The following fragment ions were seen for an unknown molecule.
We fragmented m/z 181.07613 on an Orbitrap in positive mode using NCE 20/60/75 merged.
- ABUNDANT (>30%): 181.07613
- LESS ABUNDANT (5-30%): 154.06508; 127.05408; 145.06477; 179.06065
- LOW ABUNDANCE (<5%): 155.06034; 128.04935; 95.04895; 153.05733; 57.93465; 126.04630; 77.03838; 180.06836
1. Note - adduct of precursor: [M+H]+
2. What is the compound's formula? C12H8N2
3. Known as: 1,10-phenanthroline
4. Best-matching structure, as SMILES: c1cnc2c(c1)ccc1cccnc12
